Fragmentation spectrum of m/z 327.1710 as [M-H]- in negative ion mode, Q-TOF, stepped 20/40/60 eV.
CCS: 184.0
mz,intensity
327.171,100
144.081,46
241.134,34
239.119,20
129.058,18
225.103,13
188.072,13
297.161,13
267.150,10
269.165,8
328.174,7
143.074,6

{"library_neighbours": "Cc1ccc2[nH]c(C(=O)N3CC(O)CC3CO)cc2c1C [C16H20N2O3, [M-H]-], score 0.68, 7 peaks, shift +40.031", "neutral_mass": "328.1787", "candidate_formulas": "C19H24N2O3 (-1.3 ppm), C16H25FN2O4 (-4.8 ppm), C14H30ClFN2OS (+9.6 ppm); 37 CHNOPSFCl formulas within 10 ppm", "formula": "C19H24N2O3", "precursor_ion": "C19H23N2O3-", "fragments": "297.161 C18H21N2O2-; 241.134 C15H17N2O-; 239.119 C15H15N2O-; 225.103 C14H13N2O-; 144.081 C10H10N-", "rdbe": "9", "smiles": "CCc1cccc2[nH]c(C(=O)N3CC(C)(C)OC4COCC43)cc12", "name": "rac-2-[(4aR,7aS)-2,2-dimethyl-hexahydro-2H-furo[3,4-b][1,4]oxazine-4-carbonyl]-4-ethyl-1H-indole"}
